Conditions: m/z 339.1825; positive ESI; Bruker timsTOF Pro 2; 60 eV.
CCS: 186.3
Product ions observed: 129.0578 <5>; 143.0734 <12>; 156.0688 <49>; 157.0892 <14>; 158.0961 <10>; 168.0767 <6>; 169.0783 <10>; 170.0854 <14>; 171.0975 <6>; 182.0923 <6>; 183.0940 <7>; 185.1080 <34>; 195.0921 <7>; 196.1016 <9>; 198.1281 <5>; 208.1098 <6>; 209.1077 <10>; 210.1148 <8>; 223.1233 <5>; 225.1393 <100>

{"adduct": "[M+H]+", "formula": "C19H22N4O2", "smiles": "C(C)c1ccc2nccc(N3CC(O)C(Oc4cnn(C)c4)C3)c2c1", "name": "(3R,4R)-1-(6-ethylquinolin-4-yl)-4-[(1-methyl-1H-pyrazol-4-yl)oxy]pyrrolidin-3-ol"}
